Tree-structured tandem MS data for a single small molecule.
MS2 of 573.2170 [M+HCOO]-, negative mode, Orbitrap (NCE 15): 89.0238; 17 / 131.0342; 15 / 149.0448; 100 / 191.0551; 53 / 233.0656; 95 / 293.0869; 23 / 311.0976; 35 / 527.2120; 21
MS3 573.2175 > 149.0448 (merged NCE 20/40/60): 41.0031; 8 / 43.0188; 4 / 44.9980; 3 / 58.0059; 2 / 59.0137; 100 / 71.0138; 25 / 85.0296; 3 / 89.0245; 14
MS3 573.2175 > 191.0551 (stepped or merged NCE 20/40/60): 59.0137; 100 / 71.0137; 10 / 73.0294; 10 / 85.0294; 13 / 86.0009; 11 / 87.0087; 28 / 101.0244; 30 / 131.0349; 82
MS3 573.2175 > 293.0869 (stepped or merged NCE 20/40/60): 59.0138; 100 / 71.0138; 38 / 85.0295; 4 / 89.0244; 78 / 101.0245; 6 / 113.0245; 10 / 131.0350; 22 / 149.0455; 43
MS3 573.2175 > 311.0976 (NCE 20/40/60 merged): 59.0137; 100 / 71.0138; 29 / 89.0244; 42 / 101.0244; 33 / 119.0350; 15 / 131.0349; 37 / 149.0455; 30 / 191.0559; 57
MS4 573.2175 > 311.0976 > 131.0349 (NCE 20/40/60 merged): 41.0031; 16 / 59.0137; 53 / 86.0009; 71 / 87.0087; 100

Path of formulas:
C26H37O14- -(C21H28O9)-> C5H9O5-
C26H37O14- -(C19H26O8)-> C7H11O6-
C26H37O14- -(C15H20O5)-> C11H17O9-
C26H37O14- -(C15H18O4)-> C11H19O10- -(C6H12O6)-> C5H7O4-
{"formula": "C25H36O12", "smiles": "C1(O)C(O)COC(OC2C(OC(CCO)CCC=CC#CC#CC=CCO)OC(CO)C(O)C2O)C1O", "name": "Coreoside b"}
